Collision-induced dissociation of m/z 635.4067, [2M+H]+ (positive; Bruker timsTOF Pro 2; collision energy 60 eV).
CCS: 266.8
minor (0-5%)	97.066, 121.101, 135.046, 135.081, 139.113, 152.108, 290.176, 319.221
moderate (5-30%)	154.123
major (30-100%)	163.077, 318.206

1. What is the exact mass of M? 317.1991
2. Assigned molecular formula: C19H27NO3
3. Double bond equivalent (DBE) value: 7
4. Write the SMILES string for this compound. C1(C2CCOCC2)CCN(C(=O)c2ccc(C)c(OCC)c2)C1
